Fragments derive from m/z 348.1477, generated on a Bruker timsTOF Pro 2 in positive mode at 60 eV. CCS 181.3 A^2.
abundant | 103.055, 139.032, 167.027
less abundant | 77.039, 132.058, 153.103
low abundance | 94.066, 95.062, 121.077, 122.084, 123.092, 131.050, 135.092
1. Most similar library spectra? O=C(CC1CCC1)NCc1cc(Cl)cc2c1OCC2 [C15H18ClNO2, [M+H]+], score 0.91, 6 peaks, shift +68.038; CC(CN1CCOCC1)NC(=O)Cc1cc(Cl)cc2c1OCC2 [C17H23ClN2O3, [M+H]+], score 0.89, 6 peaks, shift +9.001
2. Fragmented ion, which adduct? [M+H]+
3. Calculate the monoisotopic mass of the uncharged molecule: 347.1401
4. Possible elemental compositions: C11H22ClN9S (-0.9 ppm), C18H22ClN3O2 (+1.1 ppm), C13H28ClFNO4P (-7.0 ppm); 63 CHNOPSFCl formulas within 10 ppm
5. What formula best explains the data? C18H22ClN3O2
6. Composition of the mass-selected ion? C18H23ClN3O2+
7. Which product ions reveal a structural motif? 77.039 = phenyl
8. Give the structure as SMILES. Cn1cc(C2OCCC2CNCc2cc(Cl)cc3c2OCC3)cn1
